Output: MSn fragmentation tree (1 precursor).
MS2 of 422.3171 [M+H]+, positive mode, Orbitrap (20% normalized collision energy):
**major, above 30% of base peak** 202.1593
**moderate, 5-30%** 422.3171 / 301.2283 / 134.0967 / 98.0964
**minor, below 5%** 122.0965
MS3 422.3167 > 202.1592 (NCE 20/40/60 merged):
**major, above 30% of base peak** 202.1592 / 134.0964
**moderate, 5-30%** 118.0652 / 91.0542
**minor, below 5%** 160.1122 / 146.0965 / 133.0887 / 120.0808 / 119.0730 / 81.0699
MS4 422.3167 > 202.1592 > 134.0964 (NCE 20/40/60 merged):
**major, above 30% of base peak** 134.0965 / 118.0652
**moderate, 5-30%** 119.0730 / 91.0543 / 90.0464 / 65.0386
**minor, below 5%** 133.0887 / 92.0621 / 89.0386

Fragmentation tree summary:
C27H40N3O+ -(C13H20N2O)-> C14H20N+ -(C5H8)-> C9H12N+
Formula	C27H39N3O
Class	N-phenylureas
Smiles	CC(C)c1cccc(C(C)C)c1NC(=O)NCC1(c2ccc(N(C)C)cc2)CCCC1
Name	Nevanimibe
